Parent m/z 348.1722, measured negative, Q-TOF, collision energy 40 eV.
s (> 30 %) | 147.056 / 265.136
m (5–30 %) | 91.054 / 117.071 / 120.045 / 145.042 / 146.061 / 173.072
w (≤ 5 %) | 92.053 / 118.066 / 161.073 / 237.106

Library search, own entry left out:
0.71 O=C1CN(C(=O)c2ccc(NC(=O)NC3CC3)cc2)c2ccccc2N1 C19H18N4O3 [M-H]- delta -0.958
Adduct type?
[M-H]-
So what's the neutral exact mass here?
349.1790
Which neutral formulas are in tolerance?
C15H28ClF4NO (-0.2 ppm), C21H23N3O2 (+1.3 ppm), C16H24ClN7 (+3.7 ppm), C14H20FN9O (+5.7 ppm); 39 CHNOPSFCl formulas within 10 ppm
Neutral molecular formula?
C21H23N3O2
Give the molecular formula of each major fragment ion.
265.136 C17H17N2O-, 147.056 C8H7N2O-, 145.042 C8H5N2O-, 117.071 C9H9-, 91.054 C7H7-
Any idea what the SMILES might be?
O=C(Nc1cccc(C(=O)N2CC(Cc3ccccc3)C2)c1)NC1CC1
What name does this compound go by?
1-[3-(3-benzylazetidine-1-carbonyl)phenyl]-3-cyclopropylurea
